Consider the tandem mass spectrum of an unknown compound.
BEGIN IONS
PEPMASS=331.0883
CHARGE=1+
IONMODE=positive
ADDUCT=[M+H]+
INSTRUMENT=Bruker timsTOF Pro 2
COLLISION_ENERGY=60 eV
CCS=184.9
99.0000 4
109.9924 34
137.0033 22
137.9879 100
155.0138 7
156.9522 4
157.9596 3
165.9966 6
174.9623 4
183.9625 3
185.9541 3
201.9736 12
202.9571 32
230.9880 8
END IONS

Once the [M+H]+ adduct is accounted for, M = 331.0883 - 1.0073 = 330.0810 Da.
10 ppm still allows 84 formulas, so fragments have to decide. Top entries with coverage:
C9H16F2N4O5S +0.2 ppm, 75%
C14H19ClN2O3S +1.6 ppm, 97%
C8H14F3N6O3P -2.1 ppm, 74%
Unlike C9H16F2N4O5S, C14H19ClN2O3S can explain m/z 156.9522, namely as C6H2ClOS+.
Looks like C14H19ClN2O3S is the answer: fragments fit, +1.6 ppm, RDBE 6.
Product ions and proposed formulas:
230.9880 C9H8ClO3S+, loss of C5H12N2
202.9571 C7H4ClO3S+, loss of C7H16N2
201.9736 C7H5ClNO2S+, loss of C7H15NO
174.9623 C6H4ClO2S+, loss of C8H16N2O
157.9596 C6H3ClOS+, loss of C8H17N2O2
156.9522 C6H2ClOS+, loss of C8H18N2O2
Structural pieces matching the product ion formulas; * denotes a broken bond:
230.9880 *C(=O)c1cc(S(=O)(=O)CC)ccc1Cl
202.9571 *C(=O)c1cc(S(*)(=O)=O)ccc1Cl
174.9623 *c1cc(S(*)(=O)=O)ccc1Cl
Verdict: C(N)C(NC(=O)c1cc(S(=O)(=O)CC)ccc1Cl)C1CC1 (formula C14H19ClN2O3S).
